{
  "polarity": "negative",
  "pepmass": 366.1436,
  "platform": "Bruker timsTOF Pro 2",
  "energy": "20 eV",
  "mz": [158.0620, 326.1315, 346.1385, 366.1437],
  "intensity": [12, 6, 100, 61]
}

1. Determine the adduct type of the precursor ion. [M-H]-
2. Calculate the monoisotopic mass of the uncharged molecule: 367.1508
3. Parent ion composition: C18H19F3N3O2-
4. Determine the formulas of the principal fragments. 346.1385 C18H18F2N3O2-, 326.1315 C18H17FN3O2-
5. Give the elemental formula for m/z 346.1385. C18H18F2N3O2-
6. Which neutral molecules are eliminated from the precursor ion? FH (hydrogen fluoride) to 346.1385
7. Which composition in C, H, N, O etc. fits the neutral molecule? C18H20F3N3O2
8. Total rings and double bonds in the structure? 9
9. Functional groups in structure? amide; tertiary amine; benzene ring; pyridine; piperidine; trifluoromethyl
10. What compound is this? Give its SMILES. Cn1cc(C(=O)NC2CCCN(CC(F)(F)F)C2)c2ccccc2c1=O
